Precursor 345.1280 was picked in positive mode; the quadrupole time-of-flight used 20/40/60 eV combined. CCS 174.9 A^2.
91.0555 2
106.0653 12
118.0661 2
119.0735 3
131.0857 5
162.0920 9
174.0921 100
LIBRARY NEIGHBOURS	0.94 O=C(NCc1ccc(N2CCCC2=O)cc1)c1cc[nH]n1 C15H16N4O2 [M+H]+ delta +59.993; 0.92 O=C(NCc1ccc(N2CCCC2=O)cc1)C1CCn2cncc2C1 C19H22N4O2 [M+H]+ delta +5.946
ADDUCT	[M+H]+
FORMULA	C18H20N2O3S
FRAGMENTS	174.0921 C11H12NO+; 162.0920 C10H12NO+; 131.0857 C10H11+; 106.0653 C7H8N+
SMILES	Cc1occc1SCC(=O)NCc1ccc(N2CCCC2=O)cc1
